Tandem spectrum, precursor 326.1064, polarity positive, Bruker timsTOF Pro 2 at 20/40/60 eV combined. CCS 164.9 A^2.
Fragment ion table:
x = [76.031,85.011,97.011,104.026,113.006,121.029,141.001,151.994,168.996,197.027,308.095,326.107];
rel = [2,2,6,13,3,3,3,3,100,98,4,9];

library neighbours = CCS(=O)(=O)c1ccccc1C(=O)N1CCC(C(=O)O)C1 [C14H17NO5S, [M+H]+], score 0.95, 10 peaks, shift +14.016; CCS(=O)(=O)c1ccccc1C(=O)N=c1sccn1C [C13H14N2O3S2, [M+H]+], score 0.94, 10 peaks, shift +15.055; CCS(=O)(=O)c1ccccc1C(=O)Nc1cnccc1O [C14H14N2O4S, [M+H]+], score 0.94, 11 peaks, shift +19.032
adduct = [M+H]+
formula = C15H19NO5S
neutral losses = H2O (water) to 308.095
rdbe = 7
smiles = CCS(=O)(=O)c1ccccc1C(=O)N1CCCC(C(=O)O)C1
